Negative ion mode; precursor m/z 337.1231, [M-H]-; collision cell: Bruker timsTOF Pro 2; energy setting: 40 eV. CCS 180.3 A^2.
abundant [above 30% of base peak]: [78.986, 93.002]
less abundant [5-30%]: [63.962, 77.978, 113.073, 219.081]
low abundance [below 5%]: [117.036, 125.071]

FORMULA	C16H22N2O4S
FRAGMENTS	113.073 C5H9N2O-; 93.002 C2H5O2S-; 78.986 CH3O2S-
SMILES	CS(=O)(=O)CCNC(=O)C1CCCN1C(=O)Cc1ccccc1
